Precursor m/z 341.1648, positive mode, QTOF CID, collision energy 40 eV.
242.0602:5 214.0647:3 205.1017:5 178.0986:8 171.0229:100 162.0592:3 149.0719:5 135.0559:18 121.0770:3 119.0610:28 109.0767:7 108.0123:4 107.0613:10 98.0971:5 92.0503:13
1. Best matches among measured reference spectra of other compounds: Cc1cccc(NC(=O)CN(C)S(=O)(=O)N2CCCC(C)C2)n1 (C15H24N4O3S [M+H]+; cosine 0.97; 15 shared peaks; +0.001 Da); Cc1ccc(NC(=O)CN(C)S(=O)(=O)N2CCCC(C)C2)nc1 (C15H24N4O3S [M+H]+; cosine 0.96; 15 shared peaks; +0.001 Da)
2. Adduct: [M+H]+
3. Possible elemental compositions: C17H25ClF4 (-1.7 ppm), C15H24N4O3S (+1.8 ppm), C13H26FN2O5P (+3.5 ppm); 46 CHNOPSFCl formulas within 10 ppm
4. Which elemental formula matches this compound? C15H24N4O3S
5. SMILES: Cc1cccc(NC(=O)CN(C)S(=O)(=O)N2CCCCC2C)n1
